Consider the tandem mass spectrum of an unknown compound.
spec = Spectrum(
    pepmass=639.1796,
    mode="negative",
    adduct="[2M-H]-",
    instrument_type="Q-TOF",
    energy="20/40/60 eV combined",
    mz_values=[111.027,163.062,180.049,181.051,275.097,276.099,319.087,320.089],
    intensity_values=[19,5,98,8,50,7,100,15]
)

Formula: C14H16N4O3S
Name: 7-(4,5-dimethylthiophene-2-carbonyl)-3-methyl-5H,6H,7H,8H-[1,2,4]triazolo[4,3-a]pyrazine-6-carboxylic acid
Smiles: Cc1cc(C(=O)N2Cc3nnc(C)n3CC2C(=O)O)sc1C
